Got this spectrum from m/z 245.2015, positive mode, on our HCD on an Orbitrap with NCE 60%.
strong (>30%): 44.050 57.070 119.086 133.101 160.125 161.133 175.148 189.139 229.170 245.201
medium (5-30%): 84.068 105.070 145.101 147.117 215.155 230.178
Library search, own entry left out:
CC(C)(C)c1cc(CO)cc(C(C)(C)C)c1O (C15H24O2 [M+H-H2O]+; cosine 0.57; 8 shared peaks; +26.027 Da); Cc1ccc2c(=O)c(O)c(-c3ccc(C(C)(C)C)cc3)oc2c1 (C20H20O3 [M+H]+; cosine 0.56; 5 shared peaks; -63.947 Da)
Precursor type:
[M+H]+
Which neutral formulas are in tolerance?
C16H24N2 (+1.1 ppm), C13H25FN2O (-3.6 ppm)
Deduce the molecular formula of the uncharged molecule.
C16H24N2
Write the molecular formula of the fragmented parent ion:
C16H25N2+
Assign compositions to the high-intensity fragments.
229.170 C15H21N2+; 189.139 C12H17N2+; 175.148 C13H19+; 57.070 C4H9+; 44.050 C2H6N+
What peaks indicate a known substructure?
57.070 = butyl cation
Compound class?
Benzene and substituted derivatives / Phenylpropanes
Detected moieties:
benzene ring
Molecular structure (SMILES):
Cc1cc(C(C)(C)C)cc(C)c1CC1=NCCN1
Name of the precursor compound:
xylometazoline
